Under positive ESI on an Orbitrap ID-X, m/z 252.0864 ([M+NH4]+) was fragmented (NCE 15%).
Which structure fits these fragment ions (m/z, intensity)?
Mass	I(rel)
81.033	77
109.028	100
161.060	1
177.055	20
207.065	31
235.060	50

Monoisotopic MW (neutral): 234.0528
Can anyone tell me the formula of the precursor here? C12H14NO5+
Annotate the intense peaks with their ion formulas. 235.060 C12H11O5+; 207.065 C11H11O4+; 177.055 C10H9O3+; 109.028 C6H5O2+; 81.033 C5H5O+
Can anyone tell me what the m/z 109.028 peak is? C6H5O2+
Annotated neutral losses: H3N (ammonia from the adduct) to 235.060
Elemental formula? C12H10O5
Ring/double-bond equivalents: 8
Compound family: Organic oxygen compounds > Organooxygen compounds
Groups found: aldehyde, furan
Structural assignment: O=Cc1ccc(COCc2ccc(C=O)o2)o1
Record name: Cirsiumaldehyde
